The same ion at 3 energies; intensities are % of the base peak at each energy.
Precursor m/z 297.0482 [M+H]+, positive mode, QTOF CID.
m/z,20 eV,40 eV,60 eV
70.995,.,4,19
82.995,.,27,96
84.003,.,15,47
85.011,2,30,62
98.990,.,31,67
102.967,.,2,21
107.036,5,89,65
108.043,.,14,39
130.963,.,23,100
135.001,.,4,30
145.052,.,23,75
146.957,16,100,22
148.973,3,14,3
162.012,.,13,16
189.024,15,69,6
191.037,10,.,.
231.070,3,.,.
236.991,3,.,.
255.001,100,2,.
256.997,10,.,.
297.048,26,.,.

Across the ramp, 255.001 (C8H7N4O2S2+) is the base peak at the low end and 130.963 (C4H3OS2+) at the high end.
Formula	C11H12N4O2S2
Name	N-[4-cyano-1-(propan-2-yl)-1H-pyrazol-3-yl]thiophene-2-sulfonamide
Smiles	CC(C)n1cc(C#N)c(NS(=O)(=O)c2cccs2)n1
